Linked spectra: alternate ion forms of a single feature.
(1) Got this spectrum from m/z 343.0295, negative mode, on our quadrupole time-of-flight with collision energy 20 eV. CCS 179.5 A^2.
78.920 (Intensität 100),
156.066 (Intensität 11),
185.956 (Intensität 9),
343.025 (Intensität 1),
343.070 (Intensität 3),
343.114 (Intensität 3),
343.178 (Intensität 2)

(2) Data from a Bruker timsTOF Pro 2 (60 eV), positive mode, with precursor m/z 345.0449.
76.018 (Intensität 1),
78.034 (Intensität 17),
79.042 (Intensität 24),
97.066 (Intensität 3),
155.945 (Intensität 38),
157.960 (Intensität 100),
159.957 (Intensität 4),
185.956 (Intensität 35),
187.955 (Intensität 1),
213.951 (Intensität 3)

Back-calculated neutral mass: 344.0368 from 343.0295 as [M-H]-; 344.0376 from 345.0449 as [M+H]+.
{"formula": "C13H17BrN2O4", "fragments": "from the [M+H]+ precursor, 185.956 C6H5BrNO+, 157.960 C5H5BrN+, 155.945 C5H3BrN+, 79.042 C5H5N+, 78.034 C5H4N+", "smiles": "O1CCC(O)(CNC(=O)Cn2cc(Br)ccc2=O)C1C", "name": "2-(5-bromo-2-oxo-1,2-dihydropyridin-1-yl)-N-[(3-hydroxy-2-methyloxolan-3-yl)methyl]acetamide"}
